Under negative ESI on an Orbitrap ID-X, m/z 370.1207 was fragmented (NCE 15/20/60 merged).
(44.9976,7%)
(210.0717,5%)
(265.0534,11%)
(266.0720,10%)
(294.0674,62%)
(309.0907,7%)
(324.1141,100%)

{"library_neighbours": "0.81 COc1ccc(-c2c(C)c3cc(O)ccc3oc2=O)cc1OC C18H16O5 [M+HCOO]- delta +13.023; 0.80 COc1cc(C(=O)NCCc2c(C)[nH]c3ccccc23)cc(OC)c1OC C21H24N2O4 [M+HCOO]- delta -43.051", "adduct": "[M+HCOO]-", "formula": "C18H16FN3O2", "class": "Anisoles", "smiles": "COc1cc2c(cc1OC)-c1[nH]nc(Nc3cccc(F)c3)c1C2"}
